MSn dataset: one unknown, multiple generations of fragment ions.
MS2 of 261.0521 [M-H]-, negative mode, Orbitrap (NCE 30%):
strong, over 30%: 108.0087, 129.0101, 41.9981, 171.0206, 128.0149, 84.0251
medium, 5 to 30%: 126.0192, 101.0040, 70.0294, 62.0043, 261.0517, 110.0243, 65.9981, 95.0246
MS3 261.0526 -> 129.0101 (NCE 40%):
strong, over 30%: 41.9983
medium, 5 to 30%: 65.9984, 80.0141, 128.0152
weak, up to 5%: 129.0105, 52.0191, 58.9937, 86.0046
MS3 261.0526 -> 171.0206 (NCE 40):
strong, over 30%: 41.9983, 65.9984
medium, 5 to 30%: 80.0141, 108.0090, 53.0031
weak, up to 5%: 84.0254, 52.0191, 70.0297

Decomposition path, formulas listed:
C9H10FN2O6- -(C5H8O4)-> C4H2FN2O2-
C9H10FN2O6- -(C3H6O3)-> C6H4FN2O3-
1. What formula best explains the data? C9H11FN2O6
2. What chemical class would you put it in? Nucleosides, nucleotides, and analogues > Pyrimidine nucleosides
3. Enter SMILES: O=c1[nH]c(=O)n(C2OC(CO)C(O)C2O)cc1F
4. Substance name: 5-Fluorouridine
